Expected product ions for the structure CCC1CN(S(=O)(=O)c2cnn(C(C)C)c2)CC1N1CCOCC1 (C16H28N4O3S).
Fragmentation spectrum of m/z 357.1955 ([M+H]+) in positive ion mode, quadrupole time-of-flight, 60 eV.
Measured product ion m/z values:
(83.0249,8.8),
(88.0768,3.3),
(98.0978,2.0),
(100.0766,11.7),
(114.9968,2.3),
(126.0923,4.2),
(130.9918,100.0),
(140.1079,3.4),
(142.1235,5.6),
(173.0385,8.9)
